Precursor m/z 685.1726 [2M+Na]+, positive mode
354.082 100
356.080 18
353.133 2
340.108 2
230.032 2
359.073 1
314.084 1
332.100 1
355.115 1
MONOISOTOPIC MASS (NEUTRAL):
331.0912
What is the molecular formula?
C14H21NO4S2
Instrument:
Bruker timsTOF Pro 2
CE:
40 eV
Collision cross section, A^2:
247.7
